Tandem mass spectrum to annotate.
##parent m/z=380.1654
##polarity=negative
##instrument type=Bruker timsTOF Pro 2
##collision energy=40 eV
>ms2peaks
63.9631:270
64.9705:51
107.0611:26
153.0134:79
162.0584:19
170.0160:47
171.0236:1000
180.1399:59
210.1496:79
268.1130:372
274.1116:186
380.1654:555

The [M-H]- assignment implies a neutral mass of 380.1654 + 1.0073 = 381.1727 Da.
73 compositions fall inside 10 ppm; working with C18H27N3O4S (+1.2 ppm; RDBE 7).
Identify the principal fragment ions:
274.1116 C12H20NO4S-, loss of C6H6N2
268.1130 C12H18N3O2S-, loss of C6H8O2
210.1496 C12H20NO2-, loss of C6H6N2O2S
171.0236 C6H7N2O2S-, loss of C12H19NO2
63.9631 O2S-, loss of C18H26N3O2
With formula C18H27N3O4S, the structure that explains the spectrum is O=C(C1CCOCC1)N1CCCC(CS(=O)(=O)NCc2ccccn2)C1.
